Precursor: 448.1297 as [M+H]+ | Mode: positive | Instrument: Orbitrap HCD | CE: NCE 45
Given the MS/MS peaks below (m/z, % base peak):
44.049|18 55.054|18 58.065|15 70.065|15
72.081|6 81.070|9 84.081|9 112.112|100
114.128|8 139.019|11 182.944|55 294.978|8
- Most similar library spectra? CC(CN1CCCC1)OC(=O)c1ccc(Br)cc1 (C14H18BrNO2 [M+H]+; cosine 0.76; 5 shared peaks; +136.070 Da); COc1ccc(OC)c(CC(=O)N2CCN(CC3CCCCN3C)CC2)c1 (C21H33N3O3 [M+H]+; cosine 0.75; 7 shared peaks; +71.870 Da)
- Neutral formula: C23H27BrFNO2
- Precursor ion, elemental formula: C23H28BrFNO2+
- RDBE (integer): 10
- Functional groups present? ketone, tertiary amine, benzene ring, aryl fluoride, aryl bromide
- Identify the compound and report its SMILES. c1(OCCCCCCN(C)CC=C)ccc(C(=O)c2ccc(Br)cc2)c(F)c1
- Name: Ro 48-8071
